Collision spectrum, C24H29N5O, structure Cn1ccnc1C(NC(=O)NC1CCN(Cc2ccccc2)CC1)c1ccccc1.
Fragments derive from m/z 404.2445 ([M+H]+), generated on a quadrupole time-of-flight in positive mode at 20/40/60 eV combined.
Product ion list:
- Faint [<5%]: 103.055; 174.128; 404.245
- Moderate [5-30%]: 91.055; 130.066; 170.084; 188.119; 191.155; 214.098; 217.134
- Intense [>30%]: 171.092
Collision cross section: 198.5
